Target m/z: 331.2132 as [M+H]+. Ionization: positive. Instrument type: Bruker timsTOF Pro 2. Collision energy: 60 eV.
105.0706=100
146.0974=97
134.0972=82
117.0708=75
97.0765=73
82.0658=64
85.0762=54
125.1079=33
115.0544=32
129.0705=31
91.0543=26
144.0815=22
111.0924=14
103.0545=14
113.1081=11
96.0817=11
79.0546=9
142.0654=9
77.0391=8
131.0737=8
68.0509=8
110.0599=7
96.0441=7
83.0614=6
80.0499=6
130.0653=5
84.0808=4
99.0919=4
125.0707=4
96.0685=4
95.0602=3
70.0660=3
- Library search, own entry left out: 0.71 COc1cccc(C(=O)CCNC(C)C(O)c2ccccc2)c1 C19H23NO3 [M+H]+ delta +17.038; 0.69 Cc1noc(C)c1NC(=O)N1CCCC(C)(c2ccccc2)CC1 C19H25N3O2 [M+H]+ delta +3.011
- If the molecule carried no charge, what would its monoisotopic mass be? 330.2056
- Which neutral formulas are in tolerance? C18H26N4O2 (+1.1 ppm), C11H23FN10O (+5.7 ppm), C16H25F3N4 (+8.5 ppm); 21 CHNOPSFCl formulas within 10 ppm
- What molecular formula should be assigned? C18H26N4O2
- Formula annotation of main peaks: 146.0974 C10H12N+, 134.0972 C9H12N+, 105.0706 C8H9+
- Informative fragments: 91.0543 = benzyl/tropylium
- Count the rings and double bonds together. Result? 8
- Present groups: amide; tertiary amine; benzene ring; piperazine
- In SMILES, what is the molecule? CC(c1ccccc1)C(NC(=O)C1CN2CCCN1CC2)C(N)=O
